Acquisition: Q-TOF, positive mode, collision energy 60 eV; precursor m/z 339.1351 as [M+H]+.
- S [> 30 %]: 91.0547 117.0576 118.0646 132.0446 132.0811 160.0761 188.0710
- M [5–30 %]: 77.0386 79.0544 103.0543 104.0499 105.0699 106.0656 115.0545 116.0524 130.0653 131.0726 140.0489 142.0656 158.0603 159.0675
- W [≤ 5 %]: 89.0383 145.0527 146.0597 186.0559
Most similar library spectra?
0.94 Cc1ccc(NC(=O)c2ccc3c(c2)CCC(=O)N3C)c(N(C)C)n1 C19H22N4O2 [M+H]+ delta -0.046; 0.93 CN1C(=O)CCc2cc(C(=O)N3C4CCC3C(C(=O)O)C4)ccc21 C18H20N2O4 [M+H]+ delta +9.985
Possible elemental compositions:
C10H20FN6O4P (+3.1 ppm), C19H18N2O4 (+3.4 ppm), C17H15FN6O (-3.9 ppm), C10H21F3N2O7 (-6.7 ppm), C24H18O2 (-8.4 ppm); 69 CHNOPSFCl formulas within 10 ppm
Molecular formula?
C19H18N2O4
Give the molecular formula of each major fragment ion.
188.0710 C11H10NO2+; 160.0761 C10H10NO+; 132.0811 C9H10N+; 132.0446 C8H6NO+; 117.0576 C8H7N+
Report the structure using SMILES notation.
CN1C(=O)CCc2cc(C(=O)Nc3cccc(CC(=O)O)c3)ccc21
